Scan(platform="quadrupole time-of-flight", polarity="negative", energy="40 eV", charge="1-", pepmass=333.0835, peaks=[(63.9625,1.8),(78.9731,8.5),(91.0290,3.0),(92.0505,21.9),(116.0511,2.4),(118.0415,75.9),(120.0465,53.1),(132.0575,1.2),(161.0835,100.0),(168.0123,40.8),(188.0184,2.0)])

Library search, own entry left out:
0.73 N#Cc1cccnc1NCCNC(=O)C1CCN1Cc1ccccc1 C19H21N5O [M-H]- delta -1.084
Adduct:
[M-H]-
Exact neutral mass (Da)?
334.0900
Which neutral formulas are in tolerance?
C17H19ClN2OS (+0.3 ppm), C15H21ClFO3P (+2.1 ppm), C15H15FN4O2S (+2.4 ppm), C20H15FN2S (-9.6 ppm), C14H14F4N2O3 (-9.8 ppm); 92 CHNOPSFCl formulas within 10 ppm
Formula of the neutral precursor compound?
C15H15FN4O2S
Output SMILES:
N#Cc1cccnc1NCCNS(=O)(=O)Cc1ccccc1F
